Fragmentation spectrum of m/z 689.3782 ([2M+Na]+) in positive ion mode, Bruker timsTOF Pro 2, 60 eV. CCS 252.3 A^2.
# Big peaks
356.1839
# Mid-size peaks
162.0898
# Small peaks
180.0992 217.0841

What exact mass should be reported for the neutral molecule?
333.1940
Give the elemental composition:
C19H27NO4
Formula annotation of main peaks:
356.1839 C19H27NNaO4+, 162.0898 C8H13NNaO+
Identify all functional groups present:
carboxylic acid, amide, methoxy, benzene ring, piperidine
Structure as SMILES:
COc1cccc(C(C)CC(=O)N2CCCCC2CCC(=O)O)c1
